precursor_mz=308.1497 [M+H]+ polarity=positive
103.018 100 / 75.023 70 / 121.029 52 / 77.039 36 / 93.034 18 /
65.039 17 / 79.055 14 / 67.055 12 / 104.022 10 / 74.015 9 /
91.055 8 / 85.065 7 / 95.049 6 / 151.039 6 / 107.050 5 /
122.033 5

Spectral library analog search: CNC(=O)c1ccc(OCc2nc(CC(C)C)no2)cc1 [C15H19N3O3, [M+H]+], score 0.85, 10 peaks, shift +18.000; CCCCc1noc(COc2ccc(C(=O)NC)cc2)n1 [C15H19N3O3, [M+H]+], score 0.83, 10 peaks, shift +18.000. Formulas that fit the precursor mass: C16H21NO5 (+1.5 ppm), C15H22N3O2P (-8.3 ppm), C20H21NS (+9.6 ppm); 24 CHNOPSFCl formulas within 10 ppm. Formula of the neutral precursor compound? C16H21NO5. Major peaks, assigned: 121.029 C7H5O2+; 103.018 C7H3O+; 93.034 C6H5O+; 79.055 C6H7+; 77.039 C6H5+; 75.023 C6H3+; 67.055 C5H7+; 65.039 C5H5+. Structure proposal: CCOC(=O)c1ccc(OCC(=O)NCC2CCCO2)cc1. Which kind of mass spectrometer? Bruker timsTOF Pro 2. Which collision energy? 60 eV. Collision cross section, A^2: 181.9.
